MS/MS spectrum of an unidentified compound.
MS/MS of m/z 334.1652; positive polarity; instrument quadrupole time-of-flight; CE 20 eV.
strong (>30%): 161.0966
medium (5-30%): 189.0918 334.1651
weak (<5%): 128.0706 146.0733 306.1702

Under [M+H]+, neutral M equals 334.1652 - 1.0073 = 333.1579 Da.
For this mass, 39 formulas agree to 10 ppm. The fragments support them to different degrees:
C18H23NO5 +0.9 ppm, 100%
C11H23N7O3S -1.2 ppm, 100%
C19H19N5O -3.1 ppm, 100%
C14H19N7O3 +9.0 ppm, 100%
Fragment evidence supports C18H23NO5 and C19H19N5O equally; accepted formula C18H23NO5 at +0.9 ppm with RDBE 8.
Fragment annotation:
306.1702 C17H24NO4+, loss of carbon monoxide (CO)
189.0918 C12H13O2+, loss of C6H11NO3
161.0966 C11H13O+, loss of C7H11NO4
All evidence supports C18H23NO5 with the connectivity C(=O)(N1CCOC(CC(=O)O)C1)C1(c2ccc(C)c(OC)c2)CC1.
